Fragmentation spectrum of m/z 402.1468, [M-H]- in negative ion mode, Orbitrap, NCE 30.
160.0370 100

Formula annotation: C18H24F3N3O2S
What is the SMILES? O=C(NCC1(N2CCOCC2)CCSCC1)Nc1ccccc1C(F)(F)F
